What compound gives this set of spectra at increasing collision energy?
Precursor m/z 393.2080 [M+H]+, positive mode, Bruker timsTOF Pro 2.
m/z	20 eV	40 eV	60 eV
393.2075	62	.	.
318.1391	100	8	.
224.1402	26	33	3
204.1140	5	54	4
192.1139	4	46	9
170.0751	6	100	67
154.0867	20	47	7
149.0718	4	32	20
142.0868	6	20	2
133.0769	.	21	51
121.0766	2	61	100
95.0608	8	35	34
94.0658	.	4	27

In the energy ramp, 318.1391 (C15H20N5OS+) starts as the base peak and 121.0766 (C7H9N2+) ends as it.
formula: C18H28N6O2S
smiles: COCCN1C(=O)CC(CNc2nc(C(C)(C)C)ns2)C1c1cnn(C)c1
